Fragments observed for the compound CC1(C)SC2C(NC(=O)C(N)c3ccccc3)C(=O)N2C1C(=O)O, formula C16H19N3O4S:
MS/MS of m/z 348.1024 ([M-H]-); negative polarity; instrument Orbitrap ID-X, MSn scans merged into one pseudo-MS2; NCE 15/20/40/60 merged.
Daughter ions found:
74.0067[100],207.0590[78],41.9983[24],71.9911[16],72.9989[8],173.0716[5],99.9860[5],304.1115[5],83.9911[3],134.0609[2]
